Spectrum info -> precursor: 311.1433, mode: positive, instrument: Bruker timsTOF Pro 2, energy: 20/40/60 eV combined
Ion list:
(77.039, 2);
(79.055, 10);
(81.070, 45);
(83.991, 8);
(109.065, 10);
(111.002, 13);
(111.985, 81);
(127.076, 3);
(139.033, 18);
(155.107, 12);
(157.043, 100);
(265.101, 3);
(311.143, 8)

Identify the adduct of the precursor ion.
[M+H]+
Formula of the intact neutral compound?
C15H22N2O3S
Output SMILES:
CCOC(=O)C1CCC(N(CC)C(=O)c2cscn2)CC1
